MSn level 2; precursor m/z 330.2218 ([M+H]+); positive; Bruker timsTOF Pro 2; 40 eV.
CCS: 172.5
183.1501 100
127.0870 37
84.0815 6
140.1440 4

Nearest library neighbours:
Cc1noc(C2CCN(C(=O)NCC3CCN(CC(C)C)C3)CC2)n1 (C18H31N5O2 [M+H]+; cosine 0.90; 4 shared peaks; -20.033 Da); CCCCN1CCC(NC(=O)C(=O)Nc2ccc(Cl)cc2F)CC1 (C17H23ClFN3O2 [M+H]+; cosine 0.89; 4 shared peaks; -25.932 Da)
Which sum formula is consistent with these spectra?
C16H31N3O2S
Fragment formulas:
183.1501 C10H19N2O+, 127.0870 C6H11N2O+, 84.0815 C5H10N+
Unsaturation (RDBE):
3
Structural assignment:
CC(C)CN1CCCC1CNC(=O)N1CCS(=O)CC(C)C1
